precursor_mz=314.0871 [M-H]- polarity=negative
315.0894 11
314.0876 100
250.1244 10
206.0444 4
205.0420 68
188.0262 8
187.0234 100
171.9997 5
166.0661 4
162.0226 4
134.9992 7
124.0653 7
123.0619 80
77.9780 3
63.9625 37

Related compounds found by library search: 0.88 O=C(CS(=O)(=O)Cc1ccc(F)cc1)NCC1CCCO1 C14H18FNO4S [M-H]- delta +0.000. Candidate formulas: C14H18FNO4S (+1.0 ppm), C15H14FN5S (-3.2 ppm), C15H11F2N5O (+3.8 ppm), C17H17NO3S (+4.6 ppm); 46 CHNOPSFCl formulas within 10 ppm. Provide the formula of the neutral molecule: C14H18FNO4S. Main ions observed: 205.0420 C7H11NO4S-, 187.0234 C8H8FO2S-, 63.9625 O2S-. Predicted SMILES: O=C(CS(=O)(=O)Cc1cccc(F)c1)NCC1CCCO1. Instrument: Bruker timsTOF Pro 2. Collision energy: 20/40/60 eV combined. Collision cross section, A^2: 170.7.
